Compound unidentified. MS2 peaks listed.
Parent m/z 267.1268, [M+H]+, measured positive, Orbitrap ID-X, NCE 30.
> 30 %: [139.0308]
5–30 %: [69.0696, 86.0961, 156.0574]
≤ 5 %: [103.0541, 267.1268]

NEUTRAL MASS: 266.1186
PRECURSOR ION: C14H20ClN2O+
FRAGMENTS: 156.0574 C8H11ClN+, 139.0308 C8H8Cl+, 86.0961 C5H12N+, 69.0696 C5H9+
FORMULA: C14H19ClN2O
RDBE: 6
GROUPS: urea, benzene ring, aryl chloride
SMILES: O=C(NCCc1cccc(Cl)c1)NCC1CCC1
